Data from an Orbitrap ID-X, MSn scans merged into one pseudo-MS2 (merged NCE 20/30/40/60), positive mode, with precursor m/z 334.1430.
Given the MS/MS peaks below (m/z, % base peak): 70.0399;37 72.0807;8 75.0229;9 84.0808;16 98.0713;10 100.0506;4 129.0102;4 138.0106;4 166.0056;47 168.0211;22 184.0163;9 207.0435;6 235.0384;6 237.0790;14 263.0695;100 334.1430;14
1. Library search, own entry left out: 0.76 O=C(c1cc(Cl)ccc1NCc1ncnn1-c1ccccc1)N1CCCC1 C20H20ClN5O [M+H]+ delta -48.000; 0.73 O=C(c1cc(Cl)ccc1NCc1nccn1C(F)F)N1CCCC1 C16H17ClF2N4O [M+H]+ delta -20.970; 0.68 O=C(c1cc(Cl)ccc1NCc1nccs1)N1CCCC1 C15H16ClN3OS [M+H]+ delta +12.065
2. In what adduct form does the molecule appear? [M+H]+
3. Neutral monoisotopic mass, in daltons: 333.1356
4. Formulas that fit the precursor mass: C16H20ClN5O (+0.3 ppm), C10H21F2N3O7 (+2.9 ppm), C15H24ClNO5 (+4.3 ppm); 28 CHNOPSFCl formulas within 5 ppm
5. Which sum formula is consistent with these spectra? C16H20ClN5O
6. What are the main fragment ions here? 263.0695 C12H12ClN4O+, 166.0056 C8H5ClNO+, 70.0399 C2H4N3+
7. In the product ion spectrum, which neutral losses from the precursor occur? C4H9N (pyrrolidine) to 263.0695
8. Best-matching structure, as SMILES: CCn1ncnc1CNc1ccc(Cl)cc1C(=O)N1CCCC1
